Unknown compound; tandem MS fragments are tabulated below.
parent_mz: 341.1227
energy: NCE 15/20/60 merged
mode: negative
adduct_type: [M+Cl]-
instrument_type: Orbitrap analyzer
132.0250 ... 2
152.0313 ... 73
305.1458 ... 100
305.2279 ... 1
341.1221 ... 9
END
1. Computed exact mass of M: 306.1544
2. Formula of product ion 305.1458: C17H19F2N2O-
3. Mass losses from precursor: ClH (hydrogen chloride) to 305.1458
4. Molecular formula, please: C17H20F2N2O
5. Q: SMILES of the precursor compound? CC1(C)CCC(NC(=O)c2cc3c(F)cc(F)cc3[nH]2)CC1
